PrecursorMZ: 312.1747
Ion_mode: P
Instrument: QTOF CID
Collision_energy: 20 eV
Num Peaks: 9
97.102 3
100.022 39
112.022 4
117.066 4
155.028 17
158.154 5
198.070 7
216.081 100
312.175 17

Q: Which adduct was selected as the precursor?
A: [M+H]+
Q: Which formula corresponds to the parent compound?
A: C15H25N3O2S
Q: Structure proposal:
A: Cc1ncsc1CNC(=O)NCCOC1CCCCC1C
